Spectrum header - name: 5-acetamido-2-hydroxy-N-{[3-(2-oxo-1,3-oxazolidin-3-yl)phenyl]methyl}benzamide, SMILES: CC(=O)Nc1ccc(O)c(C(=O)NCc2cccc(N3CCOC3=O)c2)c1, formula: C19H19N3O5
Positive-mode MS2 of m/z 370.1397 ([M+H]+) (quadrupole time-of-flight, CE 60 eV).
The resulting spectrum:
<ions>
  <Peak moz="77.0384" y="0.12" label="C6H5+"/>
  <Peak moz="79.0543" y="0.14" label="C6H7+"/>
  <Peak moz="80.0497" y="0.63" label="C5H6N+"/>
  <Peak moz="81.0335" y="0.16"/>
  <Peak moz="91.0544" y="0.17" label="C7H7+"/>
  <Peak moz="103.0544" y="0.08" label="C8H7+"/>
  <Peak moz="105.0703" y="0.32"/>
  <Peak moz="108.0447" y="1.00" label="C6H6NO+"/>
  <Peak moz="109.0285" y="0.06"/>
  <Peak moz="117.0577" y="0.56" label="C8H7N+"/>
  <Peak moz="122.0604" y="0.13" label="C7H8NO+"/>
  <Peak moz="130.0652" y="0.08" label="C9H8N+"/>
  <Peak moz="131.0725" y="0.13" label="C9H9N+"/>
  <Peak moz="132.0811" y="0.12" label="C9H10N+"/>
  <Peak moz="136.0396" y="0.31" label="C7H6NO2+"/>
  <Peak moz="150.0559" y="0.20" label="C8H8NO2+"/>
  <Peak moz="176.0711" y="0.57" label="C10H10NO2+"/>
  <Peak moz="178.0505" y="0.32" label="C9H8NO3+"/>
</ions>
Collision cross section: 183.6
